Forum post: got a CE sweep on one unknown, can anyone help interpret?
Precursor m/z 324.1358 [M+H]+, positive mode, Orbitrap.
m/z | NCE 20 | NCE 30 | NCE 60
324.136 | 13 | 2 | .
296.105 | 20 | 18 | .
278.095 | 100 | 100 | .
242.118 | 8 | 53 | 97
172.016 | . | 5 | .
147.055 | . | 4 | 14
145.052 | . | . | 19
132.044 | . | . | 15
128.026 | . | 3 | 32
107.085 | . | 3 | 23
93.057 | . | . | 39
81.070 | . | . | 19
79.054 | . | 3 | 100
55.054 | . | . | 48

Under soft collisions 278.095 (C15H17ClNO2+) leads; under hard collisions 79.054 (C6H7+) leads.
Which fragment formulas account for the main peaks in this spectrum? 296.105 C15H19ClNO3+; 278.095 C15H17ClNO2+; 242.118 C15H16NO2+; 145.052 C9H7NO+; 132.044 C8H6NO+; 128.026 C6H7ClN+; 107.085 C8H11+; 93.057 C6H7N+
What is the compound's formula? C17H22ClNO3
Annotated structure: CCOC(=O)c1ccc(Cl)c(NC(=O)CCC2CCCC2)c1
